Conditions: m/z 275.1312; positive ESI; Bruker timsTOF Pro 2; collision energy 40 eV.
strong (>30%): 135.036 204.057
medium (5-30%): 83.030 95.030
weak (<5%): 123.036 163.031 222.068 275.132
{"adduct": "[M+H]+", "neutral_mass": "274.1230", "precursor_ion": "C14H16FN4O+", "fragments": "222.068 C13H8N3O+; 204.057 C10H7FN3O+; 95.030 C6H4F+", "neutral_losses": "C4H9N (pyrrolidine) to 204.057", "formula": "C14H15FN4O", "rdbe": "9", "groups": "amide; benzene ring; pyrrolidine; aryl fluoride", "smiles": "Cc1nc(C(=O)N2CCCC2)nn1-c1ccc(F)cc1"}
